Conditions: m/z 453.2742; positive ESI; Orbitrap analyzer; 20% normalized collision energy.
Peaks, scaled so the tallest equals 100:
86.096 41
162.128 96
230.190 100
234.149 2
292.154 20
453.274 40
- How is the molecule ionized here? [M+H]+
- Formula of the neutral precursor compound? C27H36N2O4
- Deduce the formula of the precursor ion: C27H37N2O4+
- What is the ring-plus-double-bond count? 11
- Natural-product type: Terpenoids / Diterpenoids
- So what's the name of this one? Repaglinide
- Tentative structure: C(C)Oc1cc(CC(=O)NC(CC(C)C)c2ccccc2N2CCCCC2)ccc1C(=O)O
